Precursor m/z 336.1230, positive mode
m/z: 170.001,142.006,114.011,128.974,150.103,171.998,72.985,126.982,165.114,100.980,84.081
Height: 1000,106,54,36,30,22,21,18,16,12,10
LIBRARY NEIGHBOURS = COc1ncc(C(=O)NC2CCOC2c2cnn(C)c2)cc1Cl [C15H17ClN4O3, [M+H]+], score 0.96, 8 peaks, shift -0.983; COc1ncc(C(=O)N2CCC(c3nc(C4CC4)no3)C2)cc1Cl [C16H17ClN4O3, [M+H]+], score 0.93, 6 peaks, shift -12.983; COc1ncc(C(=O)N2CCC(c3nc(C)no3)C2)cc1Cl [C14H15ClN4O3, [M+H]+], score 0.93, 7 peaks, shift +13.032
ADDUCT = [M+H]+
CANDIDATE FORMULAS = C15H18ClN5O2 (+2.4 ppm), C15H17F4NO3 (+3.8 ppm), C8H20F3N7S2 (-4.9 ppm), C13H22NO7P (+7.0 ppm), C12H24ClF2NO3S (+7.1 ppm); 68 CHNOPSFCl formulas within 10 ppm
FORMULA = C15H18ClN5O2
FRAGMENTS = 170.001 C7H5ClNO2+; 142.006 C6H5ClNO+; 114.011 C5H5ClN+
GROUPS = amide, methoxy, pyridine, piperidine, aryl chloride
SMILES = COc1ncc(C(=O)N2CCCCC2c2n[nH]c(C)n2)cc1Cl
INSTRUMENT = Bruker timsTOF Pro 2
COLLISION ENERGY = 40 eV
CCS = 182.4
